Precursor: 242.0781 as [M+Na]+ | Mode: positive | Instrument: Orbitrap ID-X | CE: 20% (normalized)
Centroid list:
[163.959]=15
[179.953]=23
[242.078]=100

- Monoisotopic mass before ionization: 219.0895
- what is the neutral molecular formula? C12H13NO3
